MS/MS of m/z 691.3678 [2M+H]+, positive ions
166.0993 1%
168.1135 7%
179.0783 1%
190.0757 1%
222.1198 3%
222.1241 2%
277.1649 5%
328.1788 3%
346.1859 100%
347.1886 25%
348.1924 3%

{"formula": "C17H23N5O3", "fragments": "346.1859 C17H24N5O3+, 168.1135 C8H14N3O+", "rdbe": "9", "groups": "amide; tertiary amine; piperazine; pyrazole", "smiles": "CC1Cc2c(C(=O)N3CCN(Cc4ccon4)CC3)n[nH]c2C(C)O1", "instrument": "Bruker timsTOF Pro 2", "collision_energy": "40 eV", "ccs": "257.2"}
